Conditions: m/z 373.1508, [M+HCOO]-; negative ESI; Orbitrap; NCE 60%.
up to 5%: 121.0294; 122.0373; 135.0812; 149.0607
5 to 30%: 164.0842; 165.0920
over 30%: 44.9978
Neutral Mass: 328.1522
Precursor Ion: C17H25O9-
Fragments: 165.0920 C10H13O2-, 164.0842 C10H12O2-, 44.9978 CHO2-
Formula: C16H24O7
Rdbe: 5
Class: Terpene glycosides
Groups: alcohol; glycoside; benzene ring
Smiles: CC(C)c1ccc(CO)cc1OC1OC(CO)C(O)C(O)C1O
